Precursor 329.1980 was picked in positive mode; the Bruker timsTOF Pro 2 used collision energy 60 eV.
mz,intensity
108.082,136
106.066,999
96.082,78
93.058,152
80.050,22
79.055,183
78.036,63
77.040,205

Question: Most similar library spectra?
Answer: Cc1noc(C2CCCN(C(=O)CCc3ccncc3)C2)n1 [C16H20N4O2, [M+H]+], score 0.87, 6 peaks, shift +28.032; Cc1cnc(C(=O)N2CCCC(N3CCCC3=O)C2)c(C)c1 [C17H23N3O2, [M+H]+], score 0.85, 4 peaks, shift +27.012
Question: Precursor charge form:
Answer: [M+H]+
Question: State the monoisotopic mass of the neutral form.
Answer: 328.1899
Question: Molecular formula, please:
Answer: C18H24N4O2
Question: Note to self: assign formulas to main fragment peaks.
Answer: 108.082 C7H10N+, 106.066 C7H8N+, 93.058 C6H7N+, 79.055 C6H7+, 77.040 C6H5+
Question: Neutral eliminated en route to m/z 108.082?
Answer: C11H15N3O2
Question: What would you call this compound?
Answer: 3-[(3-cyclopropyl-1,2,4-oxadiazol-5-yl)methyl]-1-[(2-methylpyridin-3-yl)methyl]piperidin-3-ol
Question: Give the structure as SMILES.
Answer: Cc1ncccc1CN1CCCC(O)(Cc2nc(C3CC3)no2)C1
